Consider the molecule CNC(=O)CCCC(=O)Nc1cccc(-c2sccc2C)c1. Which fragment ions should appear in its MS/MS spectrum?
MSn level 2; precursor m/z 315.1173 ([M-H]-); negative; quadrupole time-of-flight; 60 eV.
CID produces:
# m/z,Height
84.0471,5
116.0490,4
184.0185,3
186.0366,25
188.0543,100
Collision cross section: 191.6
